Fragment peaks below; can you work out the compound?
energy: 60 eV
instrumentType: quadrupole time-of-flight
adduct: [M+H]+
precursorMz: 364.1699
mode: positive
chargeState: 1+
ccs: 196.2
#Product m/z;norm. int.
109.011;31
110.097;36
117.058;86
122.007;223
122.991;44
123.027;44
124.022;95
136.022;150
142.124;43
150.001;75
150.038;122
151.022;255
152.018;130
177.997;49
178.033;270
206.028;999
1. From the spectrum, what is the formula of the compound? C18H25N3O3S
2. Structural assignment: C1CSc2ccc(C(=O)NCC3(COC)CCNCC3)cc2NC1=O
